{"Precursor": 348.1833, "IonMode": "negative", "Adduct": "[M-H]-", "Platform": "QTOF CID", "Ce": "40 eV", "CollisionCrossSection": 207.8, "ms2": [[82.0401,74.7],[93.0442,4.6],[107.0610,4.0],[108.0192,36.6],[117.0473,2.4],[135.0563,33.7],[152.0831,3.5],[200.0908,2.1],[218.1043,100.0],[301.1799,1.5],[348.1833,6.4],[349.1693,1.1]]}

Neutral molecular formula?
C20H23N5O
Predicted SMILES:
Cn1cncc1CCC(=O)Nc1ccnn1C1CCCc2ccccc21
